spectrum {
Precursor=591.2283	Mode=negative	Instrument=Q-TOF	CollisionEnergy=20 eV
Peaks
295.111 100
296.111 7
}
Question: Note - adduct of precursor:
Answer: [2M-H]-
Question: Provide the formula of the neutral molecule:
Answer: C14H17FN2O4
Question: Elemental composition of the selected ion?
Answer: C28H33F2N4O8-
